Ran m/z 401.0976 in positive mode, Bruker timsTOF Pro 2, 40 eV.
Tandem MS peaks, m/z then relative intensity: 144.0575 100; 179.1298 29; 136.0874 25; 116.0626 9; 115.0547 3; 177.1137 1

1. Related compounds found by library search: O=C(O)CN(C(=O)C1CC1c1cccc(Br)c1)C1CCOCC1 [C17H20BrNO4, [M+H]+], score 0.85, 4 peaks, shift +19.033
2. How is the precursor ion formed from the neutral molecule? [M+H]+
3. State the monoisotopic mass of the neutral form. 400.0899
4. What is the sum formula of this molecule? C19H21BrN4O
5. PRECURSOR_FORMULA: C19H22BrN4O+
6. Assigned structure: Cc1nccnc1N1CCN(C(=O)C2CC2c2ccc(Br)cc2)CC1
